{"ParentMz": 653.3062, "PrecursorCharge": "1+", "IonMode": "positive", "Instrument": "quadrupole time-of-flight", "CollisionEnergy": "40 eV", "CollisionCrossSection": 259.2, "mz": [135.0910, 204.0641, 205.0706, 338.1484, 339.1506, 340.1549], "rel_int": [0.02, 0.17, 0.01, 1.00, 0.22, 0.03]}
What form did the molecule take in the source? [2M+Na]+
MONOISOTOPIC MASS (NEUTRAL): 315.1583
Based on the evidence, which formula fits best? C17H21N3O3
Annotate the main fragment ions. 338.1484 C17H21N3NaO3+, 204.0641 C9H11NNaO3+
Equivalents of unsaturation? 9
Detected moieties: amide; methoxy; benzene ring; pyrazole
Structure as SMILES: COc1ccc(OCC(=O)NC2CCCc3c2cnn3C)cc1
